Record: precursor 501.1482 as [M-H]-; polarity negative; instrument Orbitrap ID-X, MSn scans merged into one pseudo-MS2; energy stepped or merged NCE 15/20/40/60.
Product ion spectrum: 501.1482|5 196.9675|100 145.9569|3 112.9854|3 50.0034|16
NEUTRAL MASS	502.1538
FRAGMENTS	196.9675 C8H3Cl2N2-; 145.9569 C5H2Cl2N-; 50.0034 C3N-
FORMULA	C25H28Cl2N4O3
SMILES	C(COc1ccc(C(CCC)NC(=O)C(C#N)=Cc2nc(Cl)ccc2Cl)cc1)N1CCOCC1
